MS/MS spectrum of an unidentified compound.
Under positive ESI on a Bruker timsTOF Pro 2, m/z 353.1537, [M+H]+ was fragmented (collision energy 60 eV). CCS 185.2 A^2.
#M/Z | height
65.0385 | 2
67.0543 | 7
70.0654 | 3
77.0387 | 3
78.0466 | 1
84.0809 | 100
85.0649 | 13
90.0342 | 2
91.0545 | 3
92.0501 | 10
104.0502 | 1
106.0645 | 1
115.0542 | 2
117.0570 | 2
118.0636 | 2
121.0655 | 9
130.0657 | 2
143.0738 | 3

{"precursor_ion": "C17H25N2O4S+", "formula": "C17H24N2O4S", "rdbe": "7", "smiles": "O=C(Nc1cccc(S(=O)(=O)N2CCCCC2)c1)C1CCOCC1"}
